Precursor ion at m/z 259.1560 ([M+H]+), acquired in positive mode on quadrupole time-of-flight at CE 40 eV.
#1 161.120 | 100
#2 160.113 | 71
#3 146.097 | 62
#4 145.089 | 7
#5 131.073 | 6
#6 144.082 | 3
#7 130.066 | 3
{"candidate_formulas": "C14H18N4O (+2.6 ppm), C8H20F2N4O3 (-6.3 ppm), C9H18F4N4 (+7.6 ppm), C7H15FN10 (+8.5 ppm); 10 CHNOPSFCl formulas within 10 ppm", "formula": "C14H18N4O", "smiles": "Cc1ccc2c(c1C)N(Cc1nc(=O)[nH][nH]1)CCC2", "name": "5-[(7,8-dimethyl-1,2,3,4-tetrahydroquinolin-1-yl)methyl]-2,3-dihydro-1H-1,2,4-triazol-3-one"}
